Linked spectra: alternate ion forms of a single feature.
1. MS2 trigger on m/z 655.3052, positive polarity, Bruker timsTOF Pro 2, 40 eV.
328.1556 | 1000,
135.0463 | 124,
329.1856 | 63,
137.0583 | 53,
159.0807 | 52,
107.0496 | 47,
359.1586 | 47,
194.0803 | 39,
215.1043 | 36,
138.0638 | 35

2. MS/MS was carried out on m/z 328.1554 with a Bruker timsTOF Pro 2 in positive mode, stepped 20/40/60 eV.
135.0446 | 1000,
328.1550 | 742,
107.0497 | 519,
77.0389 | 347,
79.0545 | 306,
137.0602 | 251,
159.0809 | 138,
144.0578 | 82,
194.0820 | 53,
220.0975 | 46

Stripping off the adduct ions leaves 327.1490 from 655.3052 as [2M+H]+, 327.1481 from 328.1554 as [M+H]+.
{"formula": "C19H21NO4", "fragments": "from the [M+H]+ precursor, 137.0602 C8H9O2+; 135.0446 C8H7O2+; 107.0497 C7H7O+; 79.0545 C6H7+; 77.0389 C6H5+", "smiles": "COc1cccc(C2CC(O)CN2C(=O)c2ccoc2C2CC2)c1", "name": "1-(2-cyclopropylfuran-3-carbonyl)-5-(3-methoxyphenyl)pyrrolidin-3-ol"}
